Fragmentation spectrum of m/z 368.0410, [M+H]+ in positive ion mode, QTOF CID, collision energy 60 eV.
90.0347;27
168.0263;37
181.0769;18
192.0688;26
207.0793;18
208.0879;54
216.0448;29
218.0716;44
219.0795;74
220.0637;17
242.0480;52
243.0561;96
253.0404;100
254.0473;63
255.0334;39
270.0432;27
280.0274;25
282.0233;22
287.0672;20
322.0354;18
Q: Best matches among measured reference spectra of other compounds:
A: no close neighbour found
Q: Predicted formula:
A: C16H9ClF3N3O2
Q: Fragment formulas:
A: 254.0473 C14H9ClN3+; 242.0480 C13H9ClN3+; 219.0795 C14H9N3+; 218.0716 C14H8N3+; 208.0879 C13H10N3+
Q: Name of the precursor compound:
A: N-[5-chloro-2-(3-hydroxyquinoxalin-2-yl)phenyl]-2,2,2-trifluoroacetamide
Q: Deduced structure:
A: c1(-c2nc3ccccc3nc2O)ccc(Cl)cc1NC(=O)C(F)(F)F
